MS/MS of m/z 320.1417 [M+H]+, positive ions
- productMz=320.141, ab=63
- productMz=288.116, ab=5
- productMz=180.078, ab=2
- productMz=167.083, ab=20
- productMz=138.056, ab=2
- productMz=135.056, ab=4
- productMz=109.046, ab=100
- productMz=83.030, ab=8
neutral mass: 319.1332
candidate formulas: C11H22ClN7S (-0.5 ppm), C16H18FN3O3 (+3.8 ppm), C9H21N9S2 (-5.4 ppm); 43 CHNOPSFCl formulas within 10 ppm
formula: C16H18FN3O3
fragments: 288.116 C15H15FN3O2+; 109.046 C7H6F+
groups: ester; amide; methoxy; benzene ring; pyrazole; aryl fluoride
smiles: COC(=O)c1c(C)nn(CC(=O)NCc2ccccc2F)c1C
instrument: Bruker timsTOF Pro 2
collision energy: stepped 20/40/60 eV
